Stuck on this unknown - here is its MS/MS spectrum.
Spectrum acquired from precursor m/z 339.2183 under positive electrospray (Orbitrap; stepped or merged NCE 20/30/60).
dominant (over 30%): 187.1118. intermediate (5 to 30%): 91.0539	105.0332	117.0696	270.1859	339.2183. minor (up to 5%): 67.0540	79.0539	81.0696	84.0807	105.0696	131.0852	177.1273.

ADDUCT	[M+H]+
NEUTRAL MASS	338.2107
PRECURSOR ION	C20H27N4O+
FRAGMENTS	270.1859 C18H24NO+; 187.1118 C13H15O+; 117.0696 C9H9+; 105.0696 C8H9+; 105.0332 C7H5O+; 91.0539 C7H7+
DIAGNOSTIC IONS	105.0332 = benzoyl, 91.0539 = benzyl/tropylium
FORMULA	C20H26N4O
RDBE	10
GROUPS	amide; benzene ring; piperidine
SMILES	O=C(c1ccc(C2CCCCC2)cc1)N1CCCC(n2ccnn2)C1
